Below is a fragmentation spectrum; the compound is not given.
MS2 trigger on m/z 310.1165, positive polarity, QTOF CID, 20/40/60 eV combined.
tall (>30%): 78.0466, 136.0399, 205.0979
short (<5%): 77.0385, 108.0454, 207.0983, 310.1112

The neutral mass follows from [M+Na]+ as 310.1165 - 22.9892 = 287.1273 Da.
Formula: C15H17N3O3, +1.0 ppm, RDBE 9 (one of 29 candidates at 10 ppm).
Key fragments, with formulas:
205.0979 C11H13N2O2+, loss of C4H4NNaO
136.0399 C7H6NO2+, loss of C8H11N2NaO
78.0466 C6H6+, loss of C9H11N3NaO3
77.0385 C6H5+, loss of C9H12N3NaO3; phenyl
Explained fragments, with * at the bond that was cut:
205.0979 *CN(Cc1ccccc1[N+](=O)[O-])C1CC1
136.0399 *Cc1ccccc1[N+](=O)[O-]
78.0466 *c1ccccc1*
77.0385 *c1ccccc1*
Hence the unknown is C(c1cc(C)on1)N(Cc1ccccc1[N+](=O)[O-])C1CC1, corresponding to C15H17N3O3.
